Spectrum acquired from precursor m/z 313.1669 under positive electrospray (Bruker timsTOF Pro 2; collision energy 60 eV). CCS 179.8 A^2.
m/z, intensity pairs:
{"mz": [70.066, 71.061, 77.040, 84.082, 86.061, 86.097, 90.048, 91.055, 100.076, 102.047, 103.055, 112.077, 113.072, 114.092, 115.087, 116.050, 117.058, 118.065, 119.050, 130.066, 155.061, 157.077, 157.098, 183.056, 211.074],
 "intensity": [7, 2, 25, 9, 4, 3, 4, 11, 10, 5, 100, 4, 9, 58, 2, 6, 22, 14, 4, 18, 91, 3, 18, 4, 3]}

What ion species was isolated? [M+H]+
State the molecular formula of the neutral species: C17H20N4O2
Write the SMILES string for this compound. Cc1ccc(-c2nc(C#N)c(NCCN3CCOCC3)o2)cc1
